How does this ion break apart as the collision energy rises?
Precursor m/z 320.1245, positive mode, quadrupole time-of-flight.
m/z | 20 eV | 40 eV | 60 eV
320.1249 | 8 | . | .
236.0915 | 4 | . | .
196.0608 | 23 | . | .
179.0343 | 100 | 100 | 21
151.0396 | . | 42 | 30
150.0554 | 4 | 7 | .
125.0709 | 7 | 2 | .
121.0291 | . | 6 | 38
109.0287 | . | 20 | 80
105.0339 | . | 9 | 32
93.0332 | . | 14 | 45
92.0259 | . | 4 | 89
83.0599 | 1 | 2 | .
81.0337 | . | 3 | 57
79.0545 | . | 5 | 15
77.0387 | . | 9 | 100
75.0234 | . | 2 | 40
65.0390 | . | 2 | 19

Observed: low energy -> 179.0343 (C9H7O4+) base peak; high energy -> 77.0387 (C6H5+) base peak.
ADDUCT	[M+H]+
FRAGMENTS	196.0608 C9H10NO4+; 179.0343 C9H7O4+; 151.0396 C8H7O3+; 121.0291 C7H5O2+; 105.0339 C7H5O+; 93.0332 C6H5O+; 79.0545 C6H7+; 77.0387 C6H5+
FORMULA	C15H17N3O5
SMILES	Cc1nc(C(C)(C)NC(=O)c2cccc(OCC(=O)O)c2)no1
